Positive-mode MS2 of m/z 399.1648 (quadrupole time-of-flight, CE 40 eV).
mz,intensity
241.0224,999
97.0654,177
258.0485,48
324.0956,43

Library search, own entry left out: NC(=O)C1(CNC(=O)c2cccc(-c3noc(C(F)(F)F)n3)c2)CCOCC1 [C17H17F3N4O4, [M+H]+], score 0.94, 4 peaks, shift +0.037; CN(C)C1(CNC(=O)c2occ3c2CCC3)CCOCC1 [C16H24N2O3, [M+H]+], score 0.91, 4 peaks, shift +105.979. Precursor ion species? [M+H]+. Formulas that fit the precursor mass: C18H21F3N4O3 (+2.4 ppm), C20H27FO5S (+3.0 ppm), C14H26N2O11 (+9.7 ppm); 128 CHNOPSFCl formulas within 10 ppm. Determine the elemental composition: C18H21F3N4O3. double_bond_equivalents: 9. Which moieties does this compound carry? amide, tertiary amine, benzene ring, trifluoromethyl. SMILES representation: CN(C)C1(CNC(=O)c2cccc(-c3noc(C(F)(F)F)n3)c2)CCOCC1.
